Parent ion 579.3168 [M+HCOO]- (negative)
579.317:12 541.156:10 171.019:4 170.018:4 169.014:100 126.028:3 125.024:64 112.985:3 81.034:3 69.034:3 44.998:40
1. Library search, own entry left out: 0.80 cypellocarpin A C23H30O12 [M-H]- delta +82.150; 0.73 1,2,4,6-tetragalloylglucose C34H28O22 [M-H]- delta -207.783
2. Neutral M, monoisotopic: 534.3193
3. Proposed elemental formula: C30H46O8
4. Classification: Lipids and lipid-like molecules > Steroids and steroid derivatives > Steroid lactones
5. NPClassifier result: Terpenoids > Steroids > Cardenolides
6. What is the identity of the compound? Neriifolin
7. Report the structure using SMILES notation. COC1C(O)C(C)OC(OC2CCC3(C)C(CCC4C3CCC3(C)C(C5=CC(=O)OC5)CCC43O)C2)C1O
8. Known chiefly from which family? Apocynaceae
9. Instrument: Orbitrap ID-X
10. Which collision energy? NCE 15/20/60 merged
